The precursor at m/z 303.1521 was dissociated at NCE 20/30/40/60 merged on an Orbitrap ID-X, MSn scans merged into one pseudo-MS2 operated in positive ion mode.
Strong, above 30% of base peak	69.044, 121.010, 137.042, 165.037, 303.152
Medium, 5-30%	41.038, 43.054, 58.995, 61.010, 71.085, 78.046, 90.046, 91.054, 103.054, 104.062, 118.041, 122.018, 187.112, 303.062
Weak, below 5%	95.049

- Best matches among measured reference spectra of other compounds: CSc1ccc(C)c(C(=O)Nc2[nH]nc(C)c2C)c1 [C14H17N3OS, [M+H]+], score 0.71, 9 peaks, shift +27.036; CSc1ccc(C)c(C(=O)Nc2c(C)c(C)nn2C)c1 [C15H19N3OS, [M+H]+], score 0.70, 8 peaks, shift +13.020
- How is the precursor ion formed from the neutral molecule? [M+H]+
- Elemental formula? C17H22N2OS
- Annotate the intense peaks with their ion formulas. 165.037 C9H9OS+, 137.042 C8H9S+, 69.044 C3H5N2+
- Loss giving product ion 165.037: C8H14N2
- Superclass/class: Benzenoids > Phenol ethers
- Common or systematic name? Neticonazole
- SMILES: CCCCCOc1ccccc1C(=CSC)n1ccnc1
